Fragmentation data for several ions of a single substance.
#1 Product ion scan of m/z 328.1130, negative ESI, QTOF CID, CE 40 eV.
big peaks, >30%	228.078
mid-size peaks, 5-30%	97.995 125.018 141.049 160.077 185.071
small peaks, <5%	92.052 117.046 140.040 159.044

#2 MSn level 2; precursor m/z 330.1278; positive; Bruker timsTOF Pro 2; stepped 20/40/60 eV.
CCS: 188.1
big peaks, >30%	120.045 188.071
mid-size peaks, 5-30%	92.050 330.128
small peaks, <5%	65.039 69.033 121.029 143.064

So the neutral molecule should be 329.1203 from 328.1130 as [M-H]-; 329.1205 from 330.1278 as [M+H]+.
{"formula": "C17H19N3O2S", "fragments": "from the [M+H]+ precursor, 188.071 C11H10NO2+, 120.045 C7H6NO+, 92.050 C6H6N+", "name": "4-cyclopropaneamido-N-[5-(propan-2-yl)-1,3-thiazol-2-yl]benzamide", "smiles": "C1CC1C(=O)Nc1ccc(C(=O)Nc2ncc(C(C)C)s2)cc1"}
